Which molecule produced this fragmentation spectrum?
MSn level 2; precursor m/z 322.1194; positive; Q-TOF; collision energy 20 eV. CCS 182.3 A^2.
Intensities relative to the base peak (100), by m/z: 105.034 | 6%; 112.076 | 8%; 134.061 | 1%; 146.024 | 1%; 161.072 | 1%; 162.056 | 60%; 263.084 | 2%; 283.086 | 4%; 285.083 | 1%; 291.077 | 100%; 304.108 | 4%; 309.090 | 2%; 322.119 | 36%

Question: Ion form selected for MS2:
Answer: [M+H]+
Question: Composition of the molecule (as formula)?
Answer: C18H15N3O3
Question: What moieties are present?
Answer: amide, benzene ring
Question: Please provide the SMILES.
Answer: CNC(=O)c1cccc(C(=O)Nc2cc(-c3ccccc3)on2)c1
